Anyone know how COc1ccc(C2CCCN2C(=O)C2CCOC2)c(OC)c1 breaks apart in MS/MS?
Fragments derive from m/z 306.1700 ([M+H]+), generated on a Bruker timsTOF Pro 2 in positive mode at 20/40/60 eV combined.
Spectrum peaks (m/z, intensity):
above 30% of base peak: 70.066	191.107. 5-30%: 121.065	137.060	151.076	160.089	161.060	168.103	176.084	208.134	306.171.
Collision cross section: 168.9
